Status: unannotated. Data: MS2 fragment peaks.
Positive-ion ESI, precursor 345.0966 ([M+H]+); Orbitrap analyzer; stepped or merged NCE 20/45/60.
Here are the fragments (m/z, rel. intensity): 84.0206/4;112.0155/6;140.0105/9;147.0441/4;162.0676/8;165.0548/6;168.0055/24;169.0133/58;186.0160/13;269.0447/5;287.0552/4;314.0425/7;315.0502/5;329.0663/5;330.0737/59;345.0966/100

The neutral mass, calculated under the [M+H]+ assumption, is 345.0966 - 1.0073 = 344.0893 Da.
Candidates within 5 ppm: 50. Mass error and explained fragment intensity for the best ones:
C16H18F2O4S -0.2 ppm, 100%
C18H16O7 -0.8 ppm, 100%
C14H12F4N4O2 -0.9 ppm, 90%
C9H18F2N6O2S2 -2.2 ppm, 92%
C11H16N6O5S -2.8 ppm, 94%
Equal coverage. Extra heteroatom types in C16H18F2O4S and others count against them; C18H16O7 stands (-0.8 ppm, RDBE 11).
Breaking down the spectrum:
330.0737 C17H14O7+, loss of a methyl radical (CH3)
315.0502 C16H11O7+, loss of C2H6
314.0425 C16H10O7+, loss of C2H7
269.0447 C15H9O5+, loss of C3H8O2
165.0548 C9H9O3+, loss of C9H8O4
Which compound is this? Eupatilin, C18H16O7, SMILES COc1ccc(-c2cc(=O)c3c(O)c(OC)c(O)cc3o2)cc1OC.
Natural-product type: Shikimates and Phenylpropanoids > Flavonoids
Organism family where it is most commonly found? Asteraceae
